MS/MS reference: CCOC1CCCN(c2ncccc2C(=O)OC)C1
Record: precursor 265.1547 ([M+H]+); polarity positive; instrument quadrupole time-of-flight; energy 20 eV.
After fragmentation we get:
# Major
219.113 [C12H15N2O2+] 265.155 [C14H21N2O3+]
# Moderate
165.066 [C8H9N2O2+] 187.087 [C11H11N2O+] 191.082 [C10H11N2O2+] 233.129 [C13H17N2O2+]
# Minor
159.056 [C9H7N2O+]
